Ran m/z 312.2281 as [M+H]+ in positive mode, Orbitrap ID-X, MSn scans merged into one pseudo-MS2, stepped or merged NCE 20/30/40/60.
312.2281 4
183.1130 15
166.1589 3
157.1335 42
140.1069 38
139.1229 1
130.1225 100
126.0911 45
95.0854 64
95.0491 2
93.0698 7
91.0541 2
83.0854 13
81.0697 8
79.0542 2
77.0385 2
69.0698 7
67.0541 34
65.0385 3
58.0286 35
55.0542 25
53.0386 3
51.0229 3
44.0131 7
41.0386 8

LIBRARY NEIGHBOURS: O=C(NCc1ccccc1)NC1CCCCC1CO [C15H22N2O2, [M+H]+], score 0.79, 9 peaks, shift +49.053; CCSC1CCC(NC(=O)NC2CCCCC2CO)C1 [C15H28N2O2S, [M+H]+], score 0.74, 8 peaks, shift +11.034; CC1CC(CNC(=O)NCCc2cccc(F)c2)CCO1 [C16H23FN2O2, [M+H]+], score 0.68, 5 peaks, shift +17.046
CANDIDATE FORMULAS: C16H29N3O3 (-0.2 ppm), C10H30N7O2P (+3.1 ppm), C13H30FN3O4 (-3.9 ppm), C9H26FN9O2 (+4.7 ppm); 7 CHNOPSFCl formulas within 5 ppm
FORMULA: C16H29N3O3
FRAGMENTS: 157.1335 C8H17N2O+; 140.1069 C8H14NO+; 130.1225 C7H16NO+; 126.0911 C7H12NO+; 95.0854 C7H11+; 67.0541 C5H7+; 58.0286 C2H4NO+; 55.0542 C4H7+
RDBE: 4
SMILES: CNC(=O)C1CCC(NC(=O)NC2CCCCC2CO)CC1
